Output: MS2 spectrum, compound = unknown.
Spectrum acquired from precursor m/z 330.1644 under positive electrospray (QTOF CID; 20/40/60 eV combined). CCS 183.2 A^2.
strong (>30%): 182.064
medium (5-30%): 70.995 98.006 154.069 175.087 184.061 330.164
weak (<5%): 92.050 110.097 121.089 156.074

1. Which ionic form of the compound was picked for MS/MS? [M+H]+
2. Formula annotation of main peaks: 182.064 C9H12NOS+, 175.087 C10H11N2O+, 154.069 C8H12NS+, 98.006 C4H4NS+
3. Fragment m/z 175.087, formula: C10H11N2O+
4. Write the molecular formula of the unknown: C18H23N3OS
5. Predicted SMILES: Cc1nc(C(C)(C)C)sc1C(=O)N(Cc1ccccn1)C1CC1
